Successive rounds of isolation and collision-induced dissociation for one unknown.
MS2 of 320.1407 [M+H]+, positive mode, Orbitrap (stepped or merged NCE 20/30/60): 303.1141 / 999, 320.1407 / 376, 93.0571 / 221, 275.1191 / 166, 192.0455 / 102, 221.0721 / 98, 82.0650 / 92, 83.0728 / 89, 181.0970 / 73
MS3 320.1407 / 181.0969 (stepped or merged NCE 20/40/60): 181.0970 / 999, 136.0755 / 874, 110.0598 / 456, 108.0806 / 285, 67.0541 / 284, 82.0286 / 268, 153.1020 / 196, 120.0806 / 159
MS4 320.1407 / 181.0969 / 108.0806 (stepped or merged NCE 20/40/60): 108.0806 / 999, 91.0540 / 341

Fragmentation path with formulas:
C16H19FN3O3+, minus C7H6FNO gives C9H13N2O2+, minus C2H3NO2 gives C7H10N+
Q: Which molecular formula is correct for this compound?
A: C16H18FN3O3
Q: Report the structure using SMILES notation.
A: NC(=O)C1CCN(C2CC(=O)N(c3cccc(F)c3)C2=O)CC1
